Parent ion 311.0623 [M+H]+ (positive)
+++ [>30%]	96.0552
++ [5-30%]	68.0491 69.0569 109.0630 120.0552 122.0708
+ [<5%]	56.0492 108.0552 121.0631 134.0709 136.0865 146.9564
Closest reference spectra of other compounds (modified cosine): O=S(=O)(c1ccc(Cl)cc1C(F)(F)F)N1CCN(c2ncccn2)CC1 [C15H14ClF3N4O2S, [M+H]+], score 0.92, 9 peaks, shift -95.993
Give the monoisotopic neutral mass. 310.0558
Empirical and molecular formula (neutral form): C12H14N4O2S2
SMILES: O=S(=O)(c1cccs1)N1CCN(c2ncccn2)CC1
Instrument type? Orbitrap ID-X
Collision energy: NCE 60
